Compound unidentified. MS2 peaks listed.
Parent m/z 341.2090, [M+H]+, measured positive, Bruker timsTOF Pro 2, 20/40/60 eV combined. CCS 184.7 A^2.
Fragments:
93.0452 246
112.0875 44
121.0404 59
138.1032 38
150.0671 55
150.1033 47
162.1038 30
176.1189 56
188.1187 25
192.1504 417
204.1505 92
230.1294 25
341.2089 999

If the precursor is [M+H]+, then M = 341.2090 - 1.0073 = 340.2017 Da.
Formula: C18H24N6O, +1.7 ppm, RDBE 10 (one of 34 candidates at 10 ppm).
Annotated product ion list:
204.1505 C12H18N3+, loss of C6H7N3O
192.1504 C11H18N3+, loss of C7H7N3O
176.1189 C10H14N3+, loss of C8H11N3O
150.1033 C8H12N3+, loss of C10H13N3O
150.0671 C7H8N3O+, loss of C11H17N3
121.0404 C6H5N2O+, loss of C12H20N4
93.0452 C5H5N2+, loss of C13H20N4O
Confirmed: Cc1cnc(C(=O)N2CC(c3nc(C(C)C)n[nH]3)C(C3CC3)C2)cn1 (C18H24N6O).
